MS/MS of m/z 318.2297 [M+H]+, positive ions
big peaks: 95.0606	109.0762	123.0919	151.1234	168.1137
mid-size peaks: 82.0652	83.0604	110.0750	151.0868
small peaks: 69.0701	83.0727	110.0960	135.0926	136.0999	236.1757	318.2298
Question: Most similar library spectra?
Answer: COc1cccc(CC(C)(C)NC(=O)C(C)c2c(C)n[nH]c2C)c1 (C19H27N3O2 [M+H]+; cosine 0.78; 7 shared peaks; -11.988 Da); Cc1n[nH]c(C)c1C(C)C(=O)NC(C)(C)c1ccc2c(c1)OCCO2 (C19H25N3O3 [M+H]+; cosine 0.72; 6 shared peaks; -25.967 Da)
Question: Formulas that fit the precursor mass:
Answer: C14H28FN5O2 (-0.9 ppm), C17H27N5O (+2.7 ppm), C17H35NS2 (+4.2 ppm), C16H31NO5 (+6.9 ppm); 8 CHNOPSFCl formulas within 10 ppm
Question: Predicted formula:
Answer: C17H27N5O
Question: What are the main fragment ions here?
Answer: 168.1137 C8H14N3O+, 151.1234 C9H15N2+, 151.0868 C8H11N2O+, 123.0919 C7H11N2+, 109.0762 C6H9N2+, 95.0606 C5H7N2+, 83.0604 C4H7N2+, 82.0652 C5H8N+
Question: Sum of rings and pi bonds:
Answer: 7
Question: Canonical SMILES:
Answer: Cc1nn(C)c(C)c1CC(=O)NC(c1cnn(C)c1)C(C)(C)C
Question: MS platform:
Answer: Bruker timsTOF Pro 2
Question: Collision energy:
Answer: 40 eV
Question: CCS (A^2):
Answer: 185.5
